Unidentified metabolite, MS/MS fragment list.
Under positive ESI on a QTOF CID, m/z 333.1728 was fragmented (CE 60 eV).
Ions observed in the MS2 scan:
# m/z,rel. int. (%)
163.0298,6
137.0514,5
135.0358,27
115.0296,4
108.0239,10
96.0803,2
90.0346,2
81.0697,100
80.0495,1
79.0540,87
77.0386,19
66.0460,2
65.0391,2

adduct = [M+H]+
neutral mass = 332.1649
precursor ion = C17H22FN4O2+
diagnostic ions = 77.0386 = phenyl
formula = C17H21FN4O2
groups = amide, tertiary amine, nitrile, benzene ring, aryl fluoride
smiles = CN(C)C1(CNC(=O)C(=O)Nc2ccc(F)c(C#N)c2)CCCC1
